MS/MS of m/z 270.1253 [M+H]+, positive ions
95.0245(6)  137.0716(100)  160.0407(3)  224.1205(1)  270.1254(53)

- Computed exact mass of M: 269.1176
- Formulas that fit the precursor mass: C12H16FN3O3 (+1.7 ppm), C9H21Cl2N5 (+2.3 ppm), C10H18F3N3S (+2.5 ppm), C7H17ClFN7O (+4.9 ppm), C12H16F5N (-8.4 ppm); 19 CHNOPSFCl formulas within 10 ppm
- Identify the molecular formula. C12H16FN3O3
- Functional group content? carboxylic acid; amide; pyrrolidine; pyrazole
- Structural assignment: CCCn1cc(C(=O)N2CCC(F)(C(=O)O)C2)cn1
- Instrument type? Bruker timsTOF Pro 2
- Which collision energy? 20 eV
- Collision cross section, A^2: 162.4
